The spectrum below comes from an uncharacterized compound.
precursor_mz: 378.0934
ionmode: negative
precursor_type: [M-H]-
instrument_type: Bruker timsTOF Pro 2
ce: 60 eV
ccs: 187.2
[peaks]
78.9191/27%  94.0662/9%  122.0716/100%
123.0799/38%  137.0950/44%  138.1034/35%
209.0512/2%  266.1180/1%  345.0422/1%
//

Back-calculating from [M-H]-, 378.0934 + 1.0073 yields a neutral mass of 379.1007 Da.
The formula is C16H22BrN5O (-0.3 ppm, RDBE 8).
Breaking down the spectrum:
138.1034 C7H12N3-, loss of C9H9BrN2O
122.0716 C6H8N3-, loss of C10H13BrN2O
78.9191 Br-, loss of C16H21N5O; bromide
Suggested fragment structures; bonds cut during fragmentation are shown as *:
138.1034 *Cc1n[nH]c(C(C)(C)C)n1
122.0716 *c1n[nH]c(C(C)(C)C)n1
The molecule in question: 2-(3-bromophenyl)-2-{[(5-tert-butyl-1H-1,2,4-triazol-3-yl)methyl](methyl)amino}acetamide (C16H22BrN5O), SMILES CN(Cc1n[nH]c(C(C)(C)C)n1)C(C(N)=O)c1cccc(Br)c1.
